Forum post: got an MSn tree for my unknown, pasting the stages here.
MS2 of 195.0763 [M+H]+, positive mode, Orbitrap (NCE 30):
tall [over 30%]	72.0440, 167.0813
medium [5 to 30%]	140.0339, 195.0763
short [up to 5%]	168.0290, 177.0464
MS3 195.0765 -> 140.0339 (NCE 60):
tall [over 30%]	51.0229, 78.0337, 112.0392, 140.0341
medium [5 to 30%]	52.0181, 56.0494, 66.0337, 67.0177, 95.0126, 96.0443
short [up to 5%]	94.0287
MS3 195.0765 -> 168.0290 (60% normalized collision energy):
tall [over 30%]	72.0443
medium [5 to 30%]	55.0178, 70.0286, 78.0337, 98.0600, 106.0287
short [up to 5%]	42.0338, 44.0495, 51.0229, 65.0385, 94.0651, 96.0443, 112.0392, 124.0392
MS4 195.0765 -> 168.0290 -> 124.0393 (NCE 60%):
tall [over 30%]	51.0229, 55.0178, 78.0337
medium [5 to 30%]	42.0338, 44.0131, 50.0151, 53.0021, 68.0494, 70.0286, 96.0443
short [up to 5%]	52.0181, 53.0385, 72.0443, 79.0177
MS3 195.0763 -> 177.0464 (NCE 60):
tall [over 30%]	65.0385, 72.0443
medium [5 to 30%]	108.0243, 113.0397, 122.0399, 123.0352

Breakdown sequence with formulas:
C9H11N2O3+ -(C3H5N)-> C6H6NO3+
Formula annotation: C9H10N2O3
Top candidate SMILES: CN(C)C(=O)c1ccc(C(=O)O)nc1
